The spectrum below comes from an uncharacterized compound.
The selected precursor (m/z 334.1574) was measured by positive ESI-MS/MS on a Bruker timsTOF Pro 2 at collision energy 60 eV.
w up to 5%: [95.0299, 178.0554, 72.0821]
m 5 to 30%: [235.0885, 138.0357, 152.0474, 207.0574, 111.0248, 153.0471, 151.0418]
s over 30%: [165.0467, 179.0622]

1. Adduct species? [M+H]+
2. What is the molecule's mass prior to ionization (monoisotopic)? 333.1489
3. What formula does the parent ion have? C17H21FN3O3+
4. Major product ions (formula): 235.0885 C12H12FN2O2+; 179.0622 C9H8FN2O+; 165.0467 C8H6FN2O+
5. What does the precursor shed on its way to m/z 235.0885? C5H9NO
6. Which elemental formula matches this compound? C17H20FN3O3
7. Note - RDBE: 9
8. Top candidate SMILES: O=C(N1CCCC1)C1(O)CCCN(c2nc3cc(F)ccc3o2)C1
